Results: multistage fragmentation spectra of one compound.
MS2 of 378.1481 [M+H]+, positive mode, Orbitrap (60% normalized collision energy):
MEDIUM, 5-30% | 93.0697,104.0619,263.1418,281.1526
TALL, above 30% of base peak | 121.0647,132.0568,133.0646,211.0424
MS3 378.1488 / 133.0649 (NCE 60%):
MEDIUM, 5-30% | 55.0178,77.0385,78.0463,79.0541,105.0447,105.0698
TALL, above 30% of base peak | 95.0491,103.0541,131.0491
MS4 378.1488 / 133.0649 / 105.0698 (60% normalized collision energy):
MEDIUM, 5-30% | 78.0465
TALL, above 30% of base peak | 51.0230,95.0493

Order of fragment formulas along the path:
C18H24N3O4S+, minus C9H15N3O3S gives C9H9O+, minus CO gives C8H9+
Question: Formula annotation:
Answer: C18H23N3O4S
Question: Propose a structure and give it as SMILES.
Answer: CCc1ccc(S(C)(=O)=O)cc1C(=O)Nc1cc(C2CCOCC2)[nH]n1
